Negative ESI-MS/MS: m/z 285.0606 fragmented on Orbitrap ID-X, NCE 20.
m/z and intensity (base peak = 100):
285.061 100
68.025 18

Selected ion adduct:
[M-H]-
Give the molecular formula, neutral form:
C11H9F3N4O2
Key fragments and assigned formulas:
68.025 C2H2N3-
Identify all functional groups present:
amide, benzene ring, trifluoromethyl
Molecular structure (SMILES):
O=C(NCc1ccc(OC(F)(F)F)cc1)c1cn[nH]n1
